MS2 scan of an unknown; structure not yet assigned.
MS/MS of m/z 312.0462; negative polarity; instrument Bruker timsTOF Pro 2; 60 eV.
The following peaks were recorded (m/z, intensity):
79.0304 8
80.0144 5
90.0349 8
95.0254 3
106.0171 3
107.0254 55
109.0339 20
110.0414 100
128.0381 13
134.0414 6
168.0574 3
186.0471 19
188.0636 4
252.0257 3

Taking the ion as [M-H]-, the neutral mass is 312.0462 + 1.0073 = 313.0535 Da.
Taking C12H12FN3O4S from the 69 candidates at 10 ppm (+0.7 ppm error, RDBE 8).
Fragment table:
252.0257 C10H7FN3O2S-, loss of C2H4O2
110.0414 C6H5FN-, loss of C6H6N2O4S
107.0254 C5H3N2O-, loss of C7H8FNO3S
106.0171 C5H2N2O-, loss of C7H9FNO3S
90.0349 C6H4N-, loss of C6H7FN2O4S
79.0304 C4H3N2-, loss of C8H8FNO4S
Cleaved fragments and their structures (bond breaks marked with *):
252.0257 *Cn1cc(S(=O)(=O)Nc2ccc(F)cc2)cn1
110.0414 *Nc1ccc(F)cc1
107.0254 *C(=O)Cn1cc(*)cn1
106.0171 *C(=O)Cn1cc(*)cn1
Annotation: C(C(=O)OC)n1cc(S(=O)(=O)Nc2ccc(F)cc2)cn1, C12H12FN3O4S
